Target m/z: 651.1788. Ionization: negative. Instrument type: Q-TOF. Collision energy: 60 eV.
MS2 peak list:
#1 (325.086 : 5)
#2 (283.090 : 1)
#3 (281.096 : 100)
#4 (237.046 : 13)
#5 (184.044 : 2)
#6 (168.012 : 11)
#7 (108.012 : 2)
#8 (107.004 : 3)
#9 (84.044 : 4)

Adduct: [2M-H]-
Formula: C14H18N2O5S
Precursor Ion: C28H35N4O10S2-
Fragments: 281.096 C13H17N2O3S-, 168.012 C7H6NO2S-, 84.044 C4H6NO-
Rdbe: 7
Smiles: CCNS(=O)(=O)c1ccc(CNC(=O)C2(C(=O)O)CC2)cc1
